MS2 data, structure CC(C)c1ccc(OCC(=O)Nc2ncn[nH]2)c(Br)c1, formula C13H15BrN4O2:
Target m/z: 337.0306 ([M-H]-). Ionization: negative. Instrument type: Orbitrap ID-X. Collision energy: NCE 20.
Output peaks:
# strong [over 30%]
78.918, 123.030, 279.023, 337.028
# medium [5 to 30%]
83.035, 124.014, 212.990
# weak [up to 5%]
84.019, 212.954, 257.102
